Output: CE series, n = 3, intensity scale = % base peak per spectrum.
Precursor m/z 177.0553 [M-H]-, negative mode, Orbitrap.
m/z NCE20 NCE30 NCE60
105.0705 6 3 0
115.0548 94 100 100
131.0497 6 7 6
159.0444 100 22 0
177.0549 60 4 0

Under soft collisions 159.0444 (C10H7O2-) leads; under hard collisions 115.0548 (C9H7-) leads.
fragments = 159.0444 C10H7O2-, 115.0548 C9H7-
formula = C10H10O3
smiles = O=C(O)C1(O)Cc2ccccc2C1
